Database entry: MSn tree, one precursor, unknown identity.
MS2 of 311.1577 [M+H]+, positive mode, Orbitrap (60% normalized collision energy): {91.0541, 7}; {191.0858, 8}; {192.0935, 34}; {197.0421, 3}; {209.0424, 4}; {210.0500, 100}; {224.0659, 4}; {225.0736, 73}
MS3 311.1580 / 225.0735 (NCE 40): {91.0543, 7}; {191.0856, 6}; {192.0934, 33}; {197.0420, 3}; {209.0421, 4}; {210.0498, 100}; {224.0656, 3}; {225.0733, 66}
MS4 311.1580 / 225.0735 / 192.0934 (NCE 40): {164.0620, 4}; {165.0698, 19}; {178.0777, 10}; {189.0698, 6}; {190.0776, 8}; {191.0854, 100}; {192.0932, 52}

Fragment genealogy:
C19H23N2S+, minus C4H10N2 gives C15H13S+, minus HS gives C15H12+
Molecular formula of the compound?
C19H22N2S
Which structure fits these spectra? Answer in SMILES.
Cc1cccc2c1Sc1ccccc1CC2N1CCNCC1
